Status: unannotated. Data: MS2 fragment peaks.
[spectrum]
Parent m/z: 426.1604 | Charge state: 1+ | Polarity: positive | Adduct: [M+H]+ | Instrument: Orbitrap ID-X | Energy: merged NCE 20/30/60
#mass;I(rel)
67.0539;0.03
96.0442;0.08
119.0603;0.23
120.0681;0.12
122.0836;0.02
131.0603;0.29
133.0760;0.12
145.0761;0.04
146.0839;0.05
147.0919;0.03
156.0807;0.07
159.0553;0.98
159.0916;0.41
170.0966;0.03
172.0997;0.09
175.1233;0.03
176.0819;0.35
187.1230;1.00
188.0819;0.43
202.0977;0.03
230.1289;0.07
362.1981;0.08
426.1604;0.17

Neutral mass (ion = [M+H]+): 426.1604 - 1.0073 = 425.1531 Da.
89 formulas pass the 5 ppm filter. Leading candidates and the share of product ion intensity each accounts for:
C18H24FN5O4S -0.4 ppm, 100%
C19H28N3O4PS -1.6 ppm, 100%
C12H25FN9O3PS +2.0 ppm, 100%
C20H28ClN3O3S -2.0 ppm, 100%
C21H23N5O3S +2.3 ppm, 100%
Fragment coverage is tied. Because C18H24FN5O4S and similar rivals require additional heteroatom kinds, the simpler C21H23N5O3S is chosen (+2.3 ppm; RDBE 13).
Identify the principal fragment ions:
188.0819 C10H10N3O+, loss of C11H14N2O2S
187.1230 C12H15N2+, loss of C9H9N3O3S
176.0819 C9H10N3O+, loss of C12H14N2O2S
159.0916 C10H11N2+, loss of C11H13N3O3S
159.0553 C9H7N2O+, loss of C12H17N3O2S
133.0760 C8H9N2+, loss of C13H15N3O3S
131.0603 C8H7N2+, loss of C13H17N3O3S
120.0681 C7H8N2+, loss of C14H16N3O3S
119.0603 C7H7N2+, loss of C14H17N3O3S
Each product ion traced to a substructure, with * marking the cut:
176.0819 *N(*)C(=O)c1c(C)nc2ccccn12
159.0553 *C(=O)c1c(C)nc2ccccn12
133.0760 *c1c(C)nc2ccccn12
131.0603 *c1c(C)nc2ccccn12
Identified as Cc1nc2ccccn2c1C(=O)N1CCC(N2c3ccccc3N(C)S2(=O)=O)CC1 (molecular formula C21H23N5O3S).
